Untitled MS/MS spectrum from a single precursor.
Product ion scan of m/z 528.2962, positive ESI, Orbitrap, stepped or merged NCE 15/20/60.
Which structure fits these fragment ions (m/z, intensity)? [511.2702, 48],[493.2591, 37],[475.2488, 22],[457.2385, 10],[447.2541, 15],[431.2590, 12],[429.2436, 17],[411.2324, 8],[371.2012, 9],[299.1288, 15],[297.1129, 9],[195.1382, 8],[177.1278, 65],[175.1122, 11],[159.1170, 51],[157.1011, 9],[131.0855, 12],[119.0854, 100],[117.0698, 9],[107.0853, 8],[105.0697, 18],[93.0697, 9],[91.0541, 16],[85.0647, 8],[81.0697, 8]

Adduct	[M+NH4]+
Formula	C30H38O7
Smiles	C=C1C(=O)OC2CC(C)C3(O)C=C(C(C)=O)C4(CC3CC12)C(=O)OC1CC(C)C(CCC(C)=O)=CCC14
